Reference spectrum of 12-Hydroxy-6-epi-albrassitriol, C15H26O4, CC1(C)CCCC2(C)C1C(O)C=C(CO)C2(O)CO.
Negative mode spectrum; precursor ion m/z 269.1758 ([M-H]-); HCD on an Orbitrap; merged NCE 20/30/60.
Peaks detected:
191.1439; 20 <C13H19O->
203.1073; 11 <C13H15O2->
203.1435; 37 <C14H19O->
206.1308; 11 <C13H18O2->
221.1539; 60 <C14H21O2->
233.1540; 22 <C15H21O2->
251.1640; 11 <C15H23O3->
269.1746; 100 <C15H25O4->
